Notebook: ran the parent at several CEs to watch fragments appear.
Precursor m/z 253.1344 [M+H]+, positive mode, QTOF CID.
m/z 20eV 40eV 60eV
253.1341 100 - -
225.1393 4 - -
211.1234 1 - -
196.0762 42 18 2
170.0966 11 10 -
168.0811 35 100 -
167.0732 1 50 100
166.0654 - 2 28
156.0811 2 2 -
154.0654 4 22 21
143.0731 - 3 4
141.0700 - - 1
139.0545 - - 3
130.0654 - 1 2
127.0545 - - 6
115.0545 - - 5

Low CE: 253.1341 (C16H17N2O+) most intense. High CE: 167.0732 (C12H9N+) most intense.
fragments	196.0762 C13H10NO+, 170.0966 C12H12N+, 168.0811 C12H10N+, 167.0732 C12H9N+, 166.0654 C12H8N+, 154.0654 C11H8N+
formula	C16H16N2O
smiles	O=C(NC1CC1)C1CC1c1ccnc2ccccc12
